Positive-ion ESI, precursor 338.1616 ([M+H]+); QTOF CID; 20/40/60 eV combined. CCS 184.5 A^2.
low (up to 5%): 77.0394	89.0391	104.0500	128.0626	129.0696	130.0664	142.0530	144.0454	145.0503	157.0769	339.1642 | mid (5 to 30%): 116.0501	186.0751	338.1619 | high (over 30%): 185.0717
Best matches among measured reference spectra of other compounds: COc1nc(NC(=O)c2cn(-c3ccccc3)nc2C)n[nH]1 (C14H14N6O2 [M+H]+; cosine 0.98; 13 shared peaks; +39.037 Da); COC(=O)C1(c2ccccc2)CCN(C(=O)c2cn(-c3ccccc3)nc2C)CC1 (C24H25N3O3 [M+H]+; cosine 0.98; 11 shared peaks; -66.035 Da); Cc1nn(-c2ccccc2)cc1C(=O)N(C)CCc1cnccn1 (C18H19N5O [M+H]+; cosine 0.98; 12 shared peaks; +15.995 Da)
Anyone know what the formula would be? C18H19N5O2
Molecular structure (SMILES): Cc1nn(-c2ccccc2)cc1C(=O)NC1CC(O)C1n1cccn1
